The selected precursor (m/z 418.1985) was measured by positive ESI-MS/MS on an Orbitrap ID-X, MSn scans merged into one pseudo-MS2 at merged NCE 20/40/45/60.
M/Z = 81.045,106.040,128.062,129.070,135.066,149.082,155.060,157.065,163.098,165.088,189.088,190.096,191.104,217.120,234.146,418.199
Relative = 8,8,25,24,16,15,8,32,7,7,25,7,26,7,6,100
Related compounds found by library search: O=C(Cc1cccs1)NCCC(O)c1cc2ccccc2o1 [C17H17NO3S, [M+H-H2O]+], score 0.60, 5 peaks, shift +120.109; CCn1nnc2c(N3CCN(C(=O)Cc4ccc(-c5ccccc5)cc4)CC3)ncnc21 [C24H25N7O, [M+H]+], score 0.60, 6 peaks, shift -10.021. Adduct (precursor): [M+H]+. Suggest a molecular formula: C22H23N7O2. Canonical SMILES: CCn1nnc2c(N3CCN(C(=O)COc4ccc5ccccc5c4)CC3)ncnc21.
